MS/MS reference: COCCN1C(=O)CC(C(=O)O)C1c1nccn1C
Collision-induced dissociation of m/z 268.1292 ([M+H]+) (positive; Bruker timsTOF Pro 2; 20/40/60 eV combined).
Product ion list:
268.1298   81, 250.1188   3, 236.1040   100, 224.1401   4, 193.0619   38, 192.1141   30, 165.0667   14, 149.0716   13, 147.0796   3, 147.0556   3, 121.0767   40, 120.0689   10, 119.0609   10, 114.0920   4, 110.0609   18, 107.0611   4, 106.0532   5, 83.0613   40, 82.0661   11, 80.0503   3
CCS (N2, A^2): 155.5
